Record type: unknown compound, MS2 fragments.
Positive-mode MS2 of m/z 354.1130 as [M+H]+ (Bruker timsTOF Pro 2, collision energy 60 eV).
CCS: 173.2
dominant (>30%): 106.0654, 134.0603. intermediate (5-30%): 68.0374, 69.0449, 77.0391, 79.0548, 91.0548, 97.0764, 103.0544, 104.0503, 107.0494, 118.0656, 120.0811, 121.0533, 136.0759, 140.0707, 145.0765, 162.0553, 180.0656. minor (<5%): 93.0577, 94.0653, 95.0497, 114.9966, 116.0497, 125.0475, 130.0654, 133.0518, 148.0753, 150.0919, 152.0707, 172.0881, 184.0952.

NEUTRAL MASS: 353.1045
PRECURSOR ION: C15H20N3O5S+
FRAGMENTS: 134.0603 C8H8NO+, 106.0654 C7H8N+, 104.0503 C7H6N+
FORMULA: C15H19N3O5S
GROUPS: carboxylic acid; methoxy; aniline nitrogen; sulfonamide; benzene ring; imidazole
SMILES: CCn1cncc1S(=O)(=O)Nc1cc(CCC(=O)O)ccc1OC
